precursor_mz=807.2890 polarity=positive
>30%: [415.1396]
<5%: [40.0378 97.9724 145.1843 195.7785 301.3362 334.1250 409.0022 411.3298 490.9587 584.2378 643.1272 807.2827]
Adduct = [2M+Na]+
Neutral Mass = 392.1503
Formula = C20H25ClN2O4
Instrument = Bruker timsTOF Pro 2
Collision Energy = 20/40/60 eV combined
Ccs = 294.1
